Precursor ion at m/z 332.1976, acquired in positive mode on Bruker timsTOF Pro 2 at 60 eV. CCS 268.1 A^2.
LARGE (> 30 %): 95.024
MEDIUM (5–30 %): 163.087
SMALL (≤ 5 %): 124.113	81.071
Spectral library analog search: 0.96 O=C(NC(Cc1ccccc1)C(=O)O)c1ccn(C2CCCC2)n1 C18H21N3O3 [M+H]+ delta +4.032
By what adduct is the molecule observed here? [M+H]+
Top-ranked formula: C18H25N3O3
Note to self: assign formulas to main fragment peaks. 163.087 C9H11N2O+, 124.113 C8H14N+, 95.024 C4H3N2O+
SMILES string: O=C(O)C1CC2CCCCC2N1C(=O)c1ccn(C2CCCC2)n1
